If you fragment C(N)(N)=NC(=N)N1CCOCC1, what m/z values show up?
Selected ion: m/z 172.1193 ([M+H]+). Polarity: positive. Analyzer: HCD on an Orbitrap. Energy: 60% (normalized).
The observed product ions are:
-----
69.0445   1000 = C3H5N2+
60.0555   707 = CH6N3+
43.0290   562 = CH3N2+
113.0708   405 = C5H9N2O+
88.0755   396 = C4H10NO+
85.0507   326 = C2H5N4+
68.0241   243 = C2H2N3+
42.0338   217 = C2H4N+
70.0649   175 = C4H8N+
44.0494   68 = C2H6N+
86.0599   50 = C4H8NO+
130.0974   48
-----
